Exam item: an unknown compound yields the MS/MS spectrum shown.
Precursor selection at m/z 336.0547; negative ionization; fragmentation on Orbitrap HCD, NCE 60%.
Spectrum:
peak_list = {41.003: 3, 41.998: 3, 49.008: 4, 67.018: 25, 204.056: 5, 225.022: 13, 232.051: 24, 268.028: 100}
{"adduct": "[M-H]-", "formula": "C18H12ClN3O2", "smiles": "O=C(Nc1ccc(Cl)c(-c2nc3ccccc3[nH]2)c1)c1ccco1"}
